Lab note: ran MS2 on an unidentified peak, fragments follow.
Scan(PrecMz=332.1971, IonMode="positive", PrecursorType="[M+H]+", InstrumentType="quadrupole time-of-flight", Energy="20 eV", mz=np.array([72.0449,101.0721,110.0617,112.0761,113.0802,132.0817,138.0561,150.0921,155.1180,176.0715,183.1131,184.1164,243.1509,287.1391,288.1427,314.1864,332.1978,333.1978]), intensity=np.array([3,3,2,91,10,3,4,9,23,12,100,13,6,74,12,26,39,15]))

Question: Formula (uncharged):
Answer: C18H25N3O3
Question: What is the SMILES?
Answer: C1(C(=O)N2CCCc3cccc(O)c32)CCN(C(=O)N(C)C)CC1
